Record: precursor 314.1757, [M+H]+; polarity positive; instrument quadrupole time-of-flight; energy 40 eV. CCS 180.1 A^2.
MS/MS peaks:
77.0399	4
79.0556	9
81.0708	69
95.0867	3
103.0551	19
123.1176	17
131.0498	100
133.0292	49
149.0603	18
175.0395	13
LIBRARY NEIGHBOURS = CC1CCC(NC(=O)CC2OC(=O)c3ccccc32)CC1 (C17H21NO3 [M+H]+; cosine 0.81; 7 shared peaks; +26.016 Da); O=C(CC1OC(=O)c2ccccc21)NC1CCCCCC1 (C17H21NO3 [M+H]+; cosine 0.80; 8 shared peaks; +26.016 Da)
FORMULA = C19H23NO3
FRAGMENTS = 175.0395 C10H7O3+, 149.0603 C9H9O2+, 133.0292 C8H5O2+, 131.0498 C9H7O+, 123.1176 C9H15+, 103.0551 C8H7+, 81.0708 C6H9+, 79.0556 C6H7+
NAME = N-(1-{bicyclo[2.2.1]heptan-2-yl}ethyl)-2-(3-oxo-1,3-dihydro-2-benzofuran-1-yl)acetamide
SMILES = CC(NC(=O)CC1OC(=O)c2ccccc21)C1CC2CCC1C2
